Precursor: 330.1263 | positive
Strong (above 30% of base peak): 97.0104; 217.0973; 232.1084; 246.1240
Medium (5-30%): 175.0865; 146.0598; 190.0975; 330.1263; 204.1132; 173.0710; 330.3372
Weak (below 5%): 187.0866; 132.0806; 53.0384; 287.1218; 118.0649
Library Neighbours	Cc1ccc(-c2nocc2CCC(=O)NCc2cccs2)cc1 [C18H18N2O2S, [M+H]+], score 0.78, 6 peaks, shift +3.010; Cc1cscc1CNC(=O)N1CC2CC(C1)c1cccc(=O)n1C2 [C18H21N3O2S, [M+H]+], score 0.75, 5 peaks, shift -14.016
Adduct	[M+H]+
Neutral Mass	329.1198
Formula	C17H19N3O2S
Fragments	246.1240 C13H16N3O2+, 232.1084 C12H14N3O2+, 217.0973 C12H13N2O2+, 175.0865 C10H11N2O+, 97.0104 C5H5S+
Rdbe	10
Smiles	CC(=O)N1CCc2ccc(NC(=O)NCc3cccs3)cc2C1
Instrument	Orbitrap ID-X
Collision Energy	merged NCE 15/20/60
